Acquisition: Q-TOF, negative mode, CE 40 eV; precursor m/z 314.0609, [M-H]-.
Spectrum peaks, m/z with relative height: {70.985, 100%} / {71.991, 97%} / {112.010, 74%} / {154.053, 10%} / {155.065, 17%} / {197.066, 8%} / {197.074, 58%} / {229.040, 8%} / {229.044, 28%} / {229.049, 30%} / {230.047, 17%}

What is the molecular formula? C15H13N3O3S. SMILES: Cn1ccc2c(C(=O)NCc3nc(C(=O)O)cs3)cccc21. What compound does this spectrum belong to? 2-{[(1-methyl-1H-indol-4-yl)formamido]methyl}-1,3-thiazole-4-carboxylic acid.
